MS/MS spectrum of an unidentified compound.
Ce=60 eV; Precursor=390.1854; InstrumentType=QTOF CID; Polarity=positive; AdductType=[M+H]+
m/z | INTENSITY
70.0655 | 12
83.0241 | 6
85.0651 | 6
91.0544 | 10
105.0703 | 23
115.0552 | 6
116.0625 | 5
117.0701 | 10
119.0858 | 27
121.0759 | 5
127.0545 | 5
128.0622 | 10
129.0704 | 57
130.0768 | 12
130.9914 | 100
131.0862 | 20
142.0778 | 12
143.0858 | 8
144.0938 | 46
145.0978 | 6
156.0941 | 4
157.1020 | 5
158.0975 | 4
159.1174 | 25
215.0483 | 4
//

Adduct [M+H]+ -> M = 390.1854 - 1.0073 = 389.1781 Da
88 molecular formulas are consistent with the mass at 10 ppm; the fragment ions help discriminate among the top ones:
C20H24F5NO +0.8 ppm, 93%
C17H28FN3O4S -0.9 ppm, 95%
C20H27N3O3S +2.1 ppm, 95%
C16H26F2N5O2P -2.8 ppm, 96%
C15H28ClN7OS +4.3 ppm, 93%
C20H27N3O3S and C16H26F2N5O2P explain the fragments about equally well. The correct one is C20H27N3O3S (+2.1 ppm, RDBE 9).
Here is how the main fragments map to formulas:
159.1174 C12H15+, loss of C8H13N3O3S
144.0938 C11H12+, loss of C9H16N3O3S
131.0862 C10H11+, loss of C10H17N3O3S
130.9914 C3H3N2O2S+, loss of C17H25NO
129.0704 C10H9+, loss of C10H19N3O3S
119.0858 C9H11+, loss of C11H17N3O3S
105.0703 C8H9+, loss of C12H19N3O3S
The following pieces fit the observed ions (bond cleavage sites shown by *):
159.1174 *CCCC(*)c1cc(C)ccc1C
144.0938 *CCC(*)c1cc(C)ccc1C
131.0862 *CC(*)c1cc(C)ccc1C
130.9914 *n1cc(S(*)(=O)=O)cn1
Structure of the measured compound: 4-{[2-(2,5-dimethylphenyl)pyrrolidin-1-yl]sulfonyl}-1-(oxan-4-yl)-1H-pyrazole, C20H27N3O3S, Cc1ccc(C)c(C2CCCN2S(=O)(=O)c2cnn(C3CCOCC3)c2)c1.
